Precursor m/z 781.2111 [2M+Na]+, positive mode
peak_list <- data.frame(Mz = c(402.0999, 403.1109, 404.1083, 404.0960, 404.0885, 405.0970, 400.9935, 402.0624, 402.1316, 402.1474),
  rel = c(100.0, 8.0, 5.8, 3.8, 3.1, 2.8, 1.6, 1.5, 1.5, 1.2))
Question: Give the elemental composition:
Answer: C19H17N5O2S
Question: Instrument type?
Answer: Bruker timsTOF Pro 2
Question: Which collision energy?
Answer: 20/40/60 eV combined
Question: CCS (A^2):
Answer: 266.3
